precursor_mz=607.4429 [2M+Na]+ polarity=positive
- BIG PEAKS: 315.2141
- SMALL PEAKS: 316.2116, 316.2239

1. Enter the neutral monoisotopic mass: 292.2263
2. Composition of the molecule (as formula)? C16H28N4O
3. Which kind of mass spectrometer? Bruker timsTOF Pro 2
4. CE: 20 eV
